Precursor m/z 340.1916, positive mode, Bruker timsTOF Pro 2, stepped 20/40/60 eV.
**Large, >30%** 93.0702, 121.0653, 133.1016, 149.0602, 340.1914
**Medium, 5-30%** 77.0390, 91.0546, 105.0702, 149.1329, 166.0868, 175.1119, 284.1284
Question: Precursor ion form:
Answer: [M+H-H2O]+
Question: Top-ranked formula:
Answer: C21H27NO4
Question: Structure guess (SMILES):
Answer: COC(=O)c1ccc(CNC(=O)CC23CC4CC(CC(O)(C4)C2)C3)cc1
Question: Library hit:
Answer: methyl 4-{[2-(3-hydroxyadamantan-1-yl)acetamido]methyl}benzoate
